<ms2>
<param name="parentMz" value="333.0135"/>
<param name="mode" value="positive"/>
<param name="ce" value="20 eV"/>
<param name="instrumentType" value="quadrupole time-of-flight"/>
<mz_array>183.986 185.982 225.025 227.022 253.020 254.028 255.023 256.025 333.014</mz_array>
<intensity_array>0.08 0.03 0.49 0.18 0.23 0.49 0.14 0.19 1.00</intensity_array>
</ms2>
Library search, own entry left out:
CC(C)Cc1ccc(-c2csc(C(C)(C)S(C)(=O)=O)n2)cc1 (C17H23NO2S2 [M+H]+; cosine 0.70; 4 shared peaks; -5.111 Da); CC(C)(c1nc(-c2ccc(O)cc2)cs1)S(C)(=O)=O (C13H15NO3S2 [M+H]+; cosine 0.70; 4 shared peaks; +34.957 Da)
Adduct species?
[M+H]+
What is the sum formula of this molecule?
C12H13ClN2O3S2
Formula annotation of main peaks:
253.020 C11H10ClN2OS+, 225.025 C10H10ClN2S+
Assigned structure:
CC(C)(C(=O)Nc1nc2ccc(Cl)cc2s1)S(C)(=O)=O
